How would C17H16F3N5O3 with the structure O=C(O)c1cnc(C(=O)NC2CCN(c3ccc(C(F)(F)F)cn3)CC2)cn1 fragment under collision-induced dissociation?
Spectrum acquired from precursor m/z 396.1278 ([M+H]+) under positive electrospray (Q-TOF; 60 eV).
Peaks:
strong (>30%): 146.0218 [C6H3F3N+] 175.0483 [C7H6F3N2+]
medium (5-30%): 148.0373 [C6H5F3N+] 201.0639 [C9H8F3N2+]
weak (<5%): 126.0154 [C6H2F2N+] 131.0610 155.0423 164.0324 181.0583 187.0485 [C8H6F3N2+] 200.0579 229.0953 [C11H12F3N2+]
Collision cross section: 195.1
